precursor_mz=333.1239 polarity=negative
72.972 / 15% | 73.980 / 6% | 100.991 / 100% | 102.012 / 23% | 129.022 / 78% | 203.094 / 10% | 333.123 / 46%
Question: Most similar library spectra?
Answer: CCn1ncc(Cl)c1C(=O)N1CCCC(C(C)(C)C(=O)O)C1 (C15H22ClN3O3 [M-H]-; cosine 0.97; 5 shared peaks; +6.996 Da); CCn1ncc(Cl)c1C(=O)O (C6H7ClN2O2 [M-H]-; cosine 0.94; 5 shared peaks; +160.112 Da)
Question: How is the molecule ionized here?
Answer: [M-H]-
Question: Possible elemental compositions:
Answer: C10H16F2N8O3 (-0.5 ppm), C15H19ClN6O (+0.9 ppm), C10H24F2N4O2S2 (+0.9 ppm), C13H23N2O6P (+5.4 ppm); 64 CHNOPSFCl formulas within 10 ppm
Question: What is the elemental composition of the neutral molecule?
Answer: C15H19ClN6O
Question: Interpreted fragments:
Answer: 203.094 C10H11N4O-, 129.022 C5H6ClN2-, 100.991 C3H2ClN2-
Question: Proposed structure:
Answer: CCn1ncc(Cl)c1C(=O)NCC1CCCN1c1cccnn1
Question: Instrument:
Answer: Bruker timsTOF Pro 2
Question: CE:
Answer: stepped 20/40/60 eV
Question: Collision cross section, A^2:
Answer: 179.7
